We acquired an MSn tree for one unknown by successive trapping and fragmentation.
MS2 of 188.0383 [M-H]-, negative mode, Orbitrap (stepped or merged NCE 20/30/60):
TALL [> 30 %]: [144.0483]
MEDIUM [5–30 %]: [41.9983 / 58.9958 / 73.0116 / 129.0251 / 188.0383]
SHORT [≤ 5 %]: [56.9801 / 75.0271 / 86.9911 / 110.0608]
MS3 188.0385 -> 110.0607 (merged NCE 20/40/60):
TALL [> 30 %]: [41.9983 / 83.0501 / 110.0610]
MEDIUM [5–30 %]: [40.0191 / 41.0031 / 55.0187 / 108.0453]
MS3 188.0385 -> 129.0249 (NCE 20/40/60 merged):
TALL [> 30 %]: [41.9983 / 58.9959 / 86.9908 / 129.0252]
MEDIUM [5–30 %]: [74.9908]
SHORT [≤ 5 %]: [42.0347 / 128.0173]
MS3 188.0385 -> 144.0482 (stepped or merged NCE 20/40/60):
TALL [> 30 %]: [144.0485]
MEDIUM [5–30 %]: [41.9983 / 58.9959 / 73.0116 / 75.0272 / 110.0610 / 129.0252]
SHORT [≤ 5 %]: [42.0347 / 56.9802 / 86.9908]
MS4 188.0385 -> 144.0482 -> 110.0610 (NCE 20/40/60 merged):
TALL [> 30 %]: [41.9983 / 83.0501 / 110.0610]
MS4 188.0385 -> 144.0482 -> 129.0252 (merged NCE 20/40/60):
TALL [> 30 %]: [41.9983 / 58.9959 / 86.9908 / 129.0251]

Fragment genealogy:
C7H10NO3S- -(CH2O2S)-> C6H8NO-
C7H10NO3S- -(C2H3O2)-> C5H7NOS-
C7H10NO3S- -(CO2)-> C6H10NOS- -(H2S)-> C6H8NO-
C7H10NO3S- -(CO2)-> C6H10NOS- -(CH3)-> C5H7NOS-
1. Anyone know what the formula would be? C7H11NO3S
2. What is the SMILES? CC1(C)SCC(C(=O)O)NC1=O
